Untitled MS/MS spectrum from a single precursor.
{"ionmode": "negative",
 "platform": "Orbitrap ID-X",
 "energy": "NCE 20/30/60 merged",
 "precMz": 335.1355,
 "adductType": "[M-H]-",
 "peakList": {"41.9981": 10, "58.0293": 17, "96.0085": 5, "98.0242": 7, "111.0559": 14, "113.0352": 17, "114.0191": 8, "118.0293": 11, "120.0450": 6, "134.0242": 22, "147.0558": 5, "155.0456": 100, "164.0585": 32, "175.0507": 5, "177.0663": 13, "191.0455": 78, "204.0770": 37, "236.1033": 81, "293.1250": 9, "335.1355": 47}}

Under [M-H]-, neutral M equals 335.1355 + 1.0073 = 336.1428 Da.
With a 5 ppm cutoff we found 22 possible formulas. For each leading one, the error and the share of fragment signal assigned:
C13H22F2N4O2S -1.1 ppm, 91%
C15H20N4O5 -1.8 ppm, 100%
C14H26FN2O2PS -2.6 ppm, 90%
Formula C15H20N4O5 matches the most product ion signal (-1.8 ppm, 8 rings plus double bonds).
Fragment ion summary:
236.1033 C11H14N3O3-, loss of C4H5NO2
204.0770 C10H10N3O2-, loss of C5H9NO3
191.0455 C9H7N2O3-, loss of C6H12N2O2
177.0663 C9H9N2O2-, loss of C6H10N2O3
164.0585 C8H8N2O2-, loss of C7H11N2O3
155.0456 C6H7N2O3-, loss of C9H12N2O2
113.0352 C4H5N2O2-, loss of C11H14N2O3
111.0559 C5H7N2O-, loss of C10H12N2O4
58.0293 C2H4NO-, loss of C13H15N3O4
Portions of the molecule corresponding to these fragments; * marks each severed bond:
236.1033 *NCC(=O)Nc1cc(C(=O)NC)ccc1OC
204.0770 *NCC(=O)Nc1cc(C(=O)NC)ccc1*
177.0663 *Nc1cc(C(=O)NC)ccc1OC
155.0456 *C(=O)CNC(=O)CNC(C)=O
These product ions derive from CNC(=O)c1ccc(OC)c(NC(=O)CNC(=O)CNC(C)=O)c1, molecular formula C15H20N4O5.
